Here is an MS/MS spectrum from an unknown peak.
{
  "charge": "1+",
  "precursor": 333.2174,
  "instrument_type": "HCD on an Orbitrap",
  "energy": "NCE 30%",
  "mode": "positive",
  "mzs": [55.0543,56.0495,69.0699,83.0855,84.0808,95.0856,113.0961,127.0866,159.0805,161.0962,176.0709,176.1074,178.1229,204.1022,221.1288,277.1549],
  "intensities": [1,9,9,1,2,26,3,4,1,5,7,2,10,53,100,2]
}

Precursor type [M+H]+; M(neutral) = 333.2174 - 1.0073 = 332.2101 Da.
Q: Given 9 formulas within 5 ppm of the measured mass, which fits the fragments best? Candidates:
C19H28N2O3 +0.4 ppm, 100%
C9H26F2N8O3 +1.6 ppm, 31%
C14H29ClN6O +3.0 ppm, 89%
Given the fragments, C19H28N2O3 is the most plausible formula (+0.4 ppm; RDBE 7).
Fragment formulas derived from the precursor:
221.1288 C12H17N2O2+, loss of C7H12O
204.1022 C12H14NO2+, loss of C7H15NO
178.1229 C11H16NO+, loss of C8H13NO2
176.0709 C10H10NO2+, loss of C9H19NO
161.0962 C11H13O+, loss of C8H16N2O2
127.0866 C6H11N2O+, loss of C13H18O2
95.0856 C7H11+, loss of C12H18N2O3
69.0699 C5H9+, loss of C14H20N2O3
56.0495 C3H6N+, loss of C16H23NO3
Parts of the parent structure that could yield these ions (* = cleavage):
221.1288 *NC(=O)N1CCC(c2ccc(O)cc2)CC1
204.1022 *C(=O)N1CCC(c2ccc(O)cc2)CC1
178.1229 *N1CCC(c2ccc(O)cc2)CC1
161.0962 *CCC(CC*)c1ccc(O)cc1
Formula C19H28N2O3 - structure CC1(C)CC(NC(=O)N2CCC(c3ccc(O)cc3)CC2)CCO1.
